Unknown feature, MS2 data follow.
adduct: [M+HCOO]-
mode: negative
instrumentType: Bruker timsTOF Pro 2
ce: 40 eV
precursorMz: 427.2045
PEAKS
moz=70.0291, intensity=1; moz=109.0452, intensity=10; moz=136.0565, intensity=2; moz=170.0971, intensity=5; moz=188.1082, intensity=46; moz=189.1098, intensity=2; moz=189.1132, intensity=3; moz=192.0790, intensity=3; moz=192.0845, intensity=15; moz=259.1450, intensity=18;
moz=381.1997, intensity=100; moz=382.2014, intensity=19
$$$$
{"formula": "C23H27FN2O2", "name": "2-{1,2-dihydrospiro[indole-3,4'-oxan]-1-yl}-N-[2-(4-fluorophenyl)ethyl]propanamide", "smiles": "C(CNC(=O)C(C)N1CC2(CCOCC2)c2ccccc21)c1ccc(F)cc1"}
